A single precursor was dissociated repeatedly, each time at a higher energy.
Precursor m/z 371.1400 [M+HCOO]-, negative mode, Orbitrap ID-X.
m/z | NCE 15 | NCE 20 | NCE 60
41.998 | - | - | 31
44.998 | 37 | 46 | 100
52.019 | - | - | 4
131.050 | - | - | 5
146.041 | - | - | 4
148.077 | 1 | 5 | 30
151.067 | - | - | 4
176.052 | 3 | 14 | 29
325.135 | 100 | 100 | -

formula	C19H19FN2O2
smiles	O=C(CCc1ccccc1)NC1CC(=O)N(c2ccc(F)cc2)C1
